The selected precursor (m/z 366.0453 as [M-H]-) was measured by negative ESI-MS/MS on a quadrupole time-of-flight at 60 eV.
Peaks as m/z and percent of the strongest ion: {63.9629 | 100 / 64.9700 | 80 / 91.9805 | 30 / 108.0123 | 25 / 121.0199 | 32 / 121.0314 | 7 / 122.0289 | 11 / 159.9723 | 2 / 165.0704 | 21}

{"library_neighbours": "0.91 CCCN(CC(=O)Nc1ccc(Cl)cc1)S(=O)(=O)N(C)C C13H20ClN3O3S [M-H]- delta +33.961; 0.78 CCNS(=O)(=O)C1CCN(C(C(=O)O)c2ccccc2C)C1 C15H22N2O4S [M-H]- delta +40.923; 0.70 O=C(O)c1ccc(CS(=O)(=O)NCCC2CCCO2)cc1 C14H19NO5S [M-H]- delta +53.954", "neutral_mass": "367.0524", "candidate_formulas": "C13H19Cl2N3O3S (+0.4 ppm), C17H7F2N5O3 (+2.4 ppm), C9H19Cl2N3O8 (-6.4 ppm); 140 CHNOPSFCl formulas within 10 ppm", "formula": "C13H19Cl2N3O3S", "smiles": "CN(C)S(=O)(=O)N(CCC)CC(=O)Nc1cc(Cl)ccc1Cl", "name": "N-(2,5-dichlorophenyl)-2-[(dimethylsulfamoyl)(propyl)amino]acetamide"}
